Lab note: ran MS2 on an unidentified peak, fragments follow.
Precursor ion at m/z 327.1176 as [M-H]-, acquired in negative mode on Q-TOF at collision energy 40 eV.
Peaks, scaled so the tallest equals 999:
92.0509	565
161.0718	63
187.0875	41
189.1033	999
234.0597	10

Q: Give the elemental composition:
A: C18H20N2O2S
Q: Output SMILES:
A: O=C(Nc1ccccc1)C1CCCN1C(=O)CCc1cccs1
